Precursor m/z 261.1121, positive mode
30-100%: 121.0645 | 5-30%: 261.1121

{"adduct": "[M+H]+", "neutral_mass": "260.1049", "formula": "C15H16O4", "diagnostic_ions": "121.0645 = methoxybenzyl", "groups": "methoxy; benzene ring", "smiles": "c1(CCc2ccc(OC)cc2)cc(OC)cc(=O)o1", "name": "7,8-Dihydroyangonin", "instrument": "Orbitrap ID-X", "collision_energy": "NCE 20%"}
